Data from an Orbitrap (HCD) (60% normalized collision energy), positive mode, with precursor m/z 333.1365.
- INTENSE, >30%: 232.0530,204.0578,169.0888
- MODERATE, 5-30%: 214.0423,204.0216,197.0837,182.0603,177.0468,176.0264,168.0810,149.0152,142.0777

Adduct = [M+H]+
Neutral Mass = 332.1292
Precursor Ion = C18H22ClN2O2+
Fragments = 232.0530 C13H11ClNO+, 204.0578 C12H11ClN+, 204.0216 C11H7ClNO+, 176.0264 C10H7ClN+, 169.0888 C12H11N+
Formula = C18H21ClN2O2
Rdbe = 9
Groups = amide; benzene ring; aryl chloride
Name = 4-(4-CHLOROPHENYL)-1-ETHYL-N-[(OXOLAN-2-YL)METHYL]-1H-PYRROLE-2-CARBOXAMIDE
Smiles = O1CCCC1CNC(=O)c1cc(-c2ccc(Cl)cc2)cn1CC
